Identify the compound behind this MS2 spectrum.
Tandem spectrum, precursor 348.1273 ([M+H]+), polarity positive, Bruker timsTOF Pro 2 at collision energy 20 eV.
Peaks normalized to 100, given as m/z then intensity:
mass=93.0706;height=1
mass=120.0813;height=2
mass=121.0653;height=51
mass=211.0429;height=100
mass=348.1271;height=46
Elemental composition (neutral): C18H21NO4S
Annotated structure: CS(=O)(=O)c1cc(C)c(C)c(C(=O)N2CCCc3occc3C2)c1
